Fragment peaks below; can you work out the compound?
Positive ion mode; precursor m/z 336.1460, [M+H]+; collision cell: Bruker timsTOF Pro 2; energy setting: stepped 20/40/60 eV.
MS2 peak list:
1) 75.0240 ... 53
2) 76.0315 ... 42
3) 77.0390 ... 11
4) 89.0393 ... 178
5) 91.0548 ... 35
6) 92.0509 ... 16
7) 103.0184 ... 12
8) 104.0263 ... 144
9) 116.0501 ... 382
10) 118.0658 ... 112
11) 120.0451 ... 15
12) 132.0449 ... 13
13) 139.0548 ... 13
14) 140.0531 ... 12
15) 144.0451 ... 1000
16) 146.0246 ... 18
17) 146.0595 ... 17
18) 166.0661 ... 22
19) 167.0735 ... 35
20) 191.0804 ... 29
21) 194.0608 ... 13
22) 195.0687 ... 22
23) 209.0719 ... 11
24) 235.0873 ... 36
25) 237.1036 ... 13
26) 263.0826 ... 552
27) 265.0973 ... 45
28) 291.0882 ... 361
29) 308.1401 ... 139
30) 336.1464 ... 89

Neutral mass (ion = [M+H]+): 336.1460 - 1.0073 = 335.1387 Da.
Taking C18H17N5O2 from the 48 candidates at 10 ppm (+1.5 ppm error, RDBE 13).
Here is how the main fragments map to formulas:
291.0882 C16H11N4O2+, loss of dimethylamine or ethylamine (C2H7N)
265.0973 C16H13N2O2+, loss of C2H5N3
235.0873 C15H11N2O+, loss of C3H7N3O
144.0451 C9H6NO+, loss of C9H12N4O
118.0658 C8H8N+, loss of C10H10N4O2
116.0501 C8H6N+, loss of C10H12N4O2
89.0393 C7H5+, loss of C11H13N5O2
76.0315 C6H4+, loss of C12H14N5O2
75.0240 C6H3+, loss of C12H15N5O2
Structure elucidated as CCNC(=O)c1cccc(NC(=O)c2ccc(-n3ccnn3)cc2)c1; its formula is C18H17N5O2.
